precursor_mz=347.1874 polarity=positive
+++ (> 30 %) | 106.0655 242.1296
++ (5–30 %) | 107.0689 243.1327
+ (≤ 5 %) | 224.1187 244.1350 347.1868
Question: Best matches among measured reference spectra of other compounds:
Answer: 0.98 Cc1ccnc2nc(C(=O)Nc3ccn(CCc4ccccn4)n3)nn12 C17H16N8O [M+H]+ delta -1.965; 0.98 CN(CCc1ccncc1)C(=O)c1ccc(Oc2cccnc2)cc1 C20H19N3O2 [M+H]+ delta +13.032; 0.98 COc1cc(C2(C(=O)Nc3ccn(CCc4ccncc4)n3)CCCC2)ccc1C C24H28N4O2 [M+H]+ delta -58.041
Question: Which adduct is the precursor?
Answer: [M+H]+
Question: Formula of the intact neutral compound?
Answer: C21H22N4O
Question: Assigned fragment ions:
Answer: 242.1296 C14H16N3O+; 106.0655 C7H8N+
Question: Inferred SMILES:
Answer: Cc1cccc(C2(C(=O)Nc3ccn(CCc4ccncc4)n3)CC2)c1
Question: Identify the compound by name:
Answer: 1-(3-methylphenyl)-N-{1-[2-(pyridin-4-yl)ethyl]-1H-pyrazol-3-yl}cyclopropane-1-carboxamide
Question: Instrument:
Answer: Bruker timsTOF Pro 2
Question: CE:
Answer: 20 eV
Question: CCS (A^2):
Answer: 184.4
